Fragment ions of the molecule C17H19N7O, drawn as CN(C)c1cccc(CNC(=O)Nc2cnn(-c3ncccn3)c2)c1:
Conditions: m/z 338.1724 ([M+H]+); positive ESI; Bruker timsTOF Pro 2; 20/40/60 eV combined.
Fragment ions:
+++ (> 30 %):
134.0967	188.0570	338.1730	162.0779
++ (5–30 %):
91.0547	177.1026	108.0561	118.0656	119.0730	79.0296
CCS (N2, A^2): 178.6
